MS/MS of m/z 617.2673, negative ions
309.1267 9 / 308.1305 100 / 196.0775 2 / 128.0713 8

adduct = [2M-H]-
formula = C16H20FNO4
fragments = 308.1305 C16H19FNO4-, 128.0713 C6H10NO2-
rdbe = 7
groups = carboxylic acid, amide, benzene ring, aryl fluoride
smiles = O=C(O)C(CNC(=O)C1CCCOC1)Cc1cccc(F)c1
instrument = Bruker timsTOF Pro 2
collision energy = 40 eV
ccs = 245.3
